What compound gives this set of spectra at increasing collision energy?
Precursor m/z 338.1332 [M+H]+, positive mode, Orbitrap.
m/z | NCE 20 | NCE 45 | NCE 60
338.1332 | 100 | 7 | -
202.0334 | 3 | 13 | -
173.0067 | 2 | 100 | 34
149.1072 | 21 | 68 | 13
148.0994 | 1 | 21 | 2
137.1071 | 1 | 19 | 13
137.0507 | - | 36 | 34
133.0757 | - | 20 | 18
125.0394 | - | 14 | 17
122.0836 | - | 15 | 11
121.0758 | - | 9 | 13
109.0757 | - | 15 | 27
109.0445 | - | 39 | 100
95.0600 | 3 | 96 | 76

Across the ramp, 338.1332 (C16H21FN3O2S+) is the base peak at the low end and 109.0445 (C7H6F+) at the high end.
1. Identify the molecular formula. C16H20FN3O2S
2. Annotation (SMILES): Cc1cc(F)ccc1S(=O)(=O)N1CCCC(c2cnn(C)c2)C1
